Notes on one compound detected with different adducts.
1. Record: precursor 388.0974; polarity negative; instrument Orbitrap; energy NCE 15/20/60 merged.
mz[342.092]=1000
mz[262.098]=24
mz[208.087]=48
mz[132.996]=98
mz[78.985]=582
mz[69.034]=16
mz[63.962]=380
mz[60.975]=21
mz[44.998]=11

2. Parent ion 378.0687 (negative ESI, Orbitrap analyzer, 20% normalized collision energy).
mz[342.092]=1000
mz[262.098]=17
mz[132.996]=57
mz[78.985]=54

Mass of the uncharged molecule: 343.0992 from 388.0974 as [M+HCOO]-; 343.0993 from 378.0687 as [M+Cl]-.
Molecular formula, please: C17H17N3O3S
Fragmentation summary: from the [M+HCOO]- precursor, 342.092 C17H16N3O3S-; 208.087 C13H10N3-; 132.996 C4H5O3S-; 78.985 CH3O2S-; 63.962 O2S-
Structure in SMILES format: CS(=O)(=O)CCC(=O)Nc1ccc(-n2cnc3ccccc32)cc1
